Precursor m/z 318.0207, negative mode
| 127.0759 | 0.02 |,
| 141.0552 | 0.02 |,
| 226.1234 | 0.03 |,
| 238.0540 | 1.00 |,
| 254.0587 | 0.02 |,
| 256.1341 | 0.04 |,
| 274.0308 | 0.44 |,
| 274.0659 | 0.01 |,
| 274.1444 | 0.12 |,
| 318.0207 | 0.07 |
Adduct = [M-H]-
Neutral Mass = 319.0281
Formula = C12H14ClNO5S
Groups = carboxylic acid, sulfonamide, benzene ring, aryl chloride
Smiles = C1OCC1(C)CNS(=O)(=O)c1ccc(C(=O)O)c(Cl)c1
Instrument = Orbitrap ID-X
Collision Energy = NCE 20%
